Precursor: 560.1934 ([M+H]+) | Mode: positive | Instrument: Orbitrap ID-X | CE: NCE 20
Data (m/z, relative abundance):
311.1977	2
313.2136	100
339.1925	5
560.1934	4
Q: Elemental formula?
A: C26H31Cl2N7O3
Q: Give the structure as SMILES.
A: CCN1CCN(c2ccc(Nc3cc(N(C)C(=O)Nc4c(Cl)c(OC)cc(OC)c4Cl)ncn3)cc2)CC1
Q: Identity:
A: Infigratinib
